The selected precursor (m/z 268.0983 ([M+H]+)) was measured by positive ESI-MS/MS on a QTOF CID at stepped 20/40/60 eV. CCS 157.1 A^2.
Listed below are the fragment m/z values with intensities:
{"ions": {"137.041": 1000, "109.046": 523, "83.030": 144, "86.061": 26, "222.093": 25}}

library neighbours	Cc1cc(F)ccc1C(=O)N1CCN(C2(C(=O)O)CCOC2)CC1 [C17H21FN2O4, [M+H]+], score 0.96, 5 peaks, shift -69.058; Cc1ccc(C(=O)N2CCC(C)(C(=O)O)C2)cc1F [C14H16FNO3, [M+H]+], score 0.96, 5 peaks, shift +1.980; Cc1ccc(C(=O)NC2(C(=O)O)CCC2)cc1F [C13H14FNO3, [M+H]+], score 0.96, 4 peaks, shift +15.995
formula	C13H14FNO4
fragments	137.041 C8H6FO+, 109.046 C7H6F+
smiles	Cc1ccc(C(=O)N2CCOCC2C(=O)O)cc1F
name	4-(3-fluoro-4-methylbenzoyl)morpholine-3-carboxylic acid
